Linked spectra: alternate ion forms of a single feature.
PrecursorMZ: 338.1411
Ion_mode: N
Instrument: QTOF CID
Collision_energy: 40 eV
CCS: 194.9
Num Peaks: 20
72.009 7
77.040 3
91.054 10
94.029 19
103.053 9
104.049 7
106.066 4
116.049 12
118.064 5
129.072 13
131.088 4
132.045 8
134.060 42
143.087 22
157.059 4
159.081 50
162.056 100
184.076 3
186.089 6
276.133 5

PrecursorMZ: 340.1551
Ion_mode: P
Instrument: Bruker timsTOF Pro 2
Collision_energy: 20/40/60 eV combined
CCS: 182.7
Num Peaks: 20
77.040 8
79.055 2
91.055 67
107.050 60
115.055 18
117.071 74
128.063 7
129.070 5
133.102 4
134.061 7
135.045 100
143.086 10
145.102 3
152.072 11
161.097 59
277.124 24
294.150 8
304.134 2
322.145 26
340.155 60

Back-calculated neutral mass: 339.1484 from 338.1411 as [M-H]-; 339.1478 from 340.1551 as [M+H]+.
Give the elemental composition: C20H21NO4
Assign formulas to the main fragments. from the [M+H]+ precursor, 161.097 C11H13O+, 135.045 C8H7O2+, 117.071 C9H9+, 107.050 C7H7O+, 91.055 C7H7+
Suggested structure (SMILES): O=C(O)c1ccc(CNC(=O)C2CCC(Cc3ccccc3)O2)cc1
